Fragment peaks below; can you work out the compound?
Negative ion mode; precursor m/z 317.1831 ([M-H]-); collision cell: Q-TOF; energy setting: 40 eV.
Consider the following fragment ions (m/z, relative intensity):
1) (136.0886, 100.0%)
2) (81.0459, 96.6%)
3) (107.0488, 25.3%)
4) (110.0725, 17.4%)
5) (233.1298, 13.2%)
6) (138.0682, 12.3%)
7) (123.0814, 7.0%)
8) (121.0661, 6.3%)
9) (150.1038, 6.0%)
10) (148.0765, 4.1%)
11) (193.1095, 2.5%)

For [M-H]- the neutral molecule weighs 317.1831 + 1.0073 = 318.1904.
Candidates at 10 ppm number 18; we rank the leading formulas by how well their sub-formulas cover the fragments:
C14H22N8O -4.0 ppm, 100%
C16H25F3N2O -4.8 ppm, 100%
C11H23FN8O2 -7.6 ppm, 100%
C12H27N6O2P -9.2 ppm, 100%
C13H27ClN6O -9.8 ppm, 98%
Tied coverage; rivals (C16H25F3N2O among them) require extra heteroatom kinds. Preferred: C14H22N8O, -4.0 ppm, RDBE 8.
Annotated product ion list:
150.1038 C8H12N3-, loss of C6H9N5O
138.0682 C6H8N3O-, loss of C8H13N5
136.0886 C7H10N3-, loss of C7H11N5O
110.0725 C5H8N3-, loss of C9H13N5O
81.0459 C4H5N2-, loss of C10H16N6O
Fragment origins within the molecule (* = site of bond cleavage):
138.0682 *OC(*)c1nc(CCC)n[nH]1
136.0886 *CC(*)c1nc(CCC)n[nH]1
110.0725 *c1nc(CCC)n[nH]1
Structure: CCCc1n[nH]c(C2CN(Cc3nnnn3C3CC3)CCO2)n1 (C14H22N8O).
